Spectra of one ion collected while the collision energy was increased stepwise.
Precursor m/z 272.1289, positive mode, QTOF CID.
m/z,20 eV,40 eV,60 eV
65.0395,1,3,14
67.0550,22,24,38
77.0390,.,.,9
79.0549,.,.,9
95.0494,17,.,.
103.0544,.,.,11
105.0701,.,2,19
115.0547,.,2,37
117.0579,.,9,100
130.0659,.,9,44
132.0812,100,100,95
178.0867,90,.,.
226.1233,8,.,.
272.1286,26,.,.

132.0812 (C9H10N+) is most intense at low collision energy but is overtaken by 117.0579 (C8H7N+) at high collision energy.
Question: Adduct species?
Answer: [M+H]+
Question: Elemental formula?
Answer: C16H17NO3
Question: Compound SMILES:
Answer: O=C(O)C1CCN(C(=O)C2CC=CC2)c2ccccc21
